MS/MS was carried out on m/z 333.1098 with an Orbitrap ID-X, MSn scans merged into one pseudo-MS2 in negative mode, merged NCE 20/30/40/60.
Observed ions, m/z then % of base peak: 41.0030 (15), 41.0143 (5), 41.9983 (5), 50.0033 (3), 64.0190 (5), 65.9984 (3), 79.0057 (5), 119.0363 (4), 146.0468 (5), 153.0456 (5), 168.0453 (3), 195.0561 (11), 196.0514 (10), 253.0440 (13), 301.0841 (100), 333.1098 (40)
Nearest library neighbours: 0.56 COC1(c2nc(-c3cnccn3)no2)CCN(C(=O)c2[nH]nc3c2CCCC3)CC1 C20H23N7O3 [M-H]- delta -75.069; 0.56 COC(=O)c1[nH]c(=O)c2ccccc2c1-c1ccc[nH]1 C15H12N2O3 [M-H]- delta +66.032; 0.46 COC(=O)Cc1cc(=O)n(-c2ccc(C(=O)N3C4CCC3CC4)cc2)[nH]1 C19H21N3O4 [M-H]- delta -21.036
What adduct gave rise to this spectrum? [M-H]-
Suggest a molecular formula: C17H14N6O2
What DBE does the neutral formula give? 14
Can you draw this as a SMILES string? COc1ccc2nnc(CNC(=O)c3ccc4ncccc4c3)n2n1
